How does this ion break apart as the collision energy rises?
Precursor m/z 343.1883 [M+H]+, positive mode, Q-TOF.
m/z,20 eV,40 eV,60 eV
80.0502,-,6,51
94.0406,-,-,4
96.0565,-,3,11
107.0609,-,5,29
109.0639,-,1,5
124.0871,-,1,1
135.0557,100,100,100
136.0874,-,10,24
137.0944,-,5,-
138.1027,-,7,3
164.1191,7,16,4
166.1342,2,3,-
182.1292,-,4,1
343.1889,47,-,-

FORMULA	C17H22N6O2
SMILES	CCn1nccc1N1CCCC(NC(=O)c2ccc(NC)nc2)C1=O
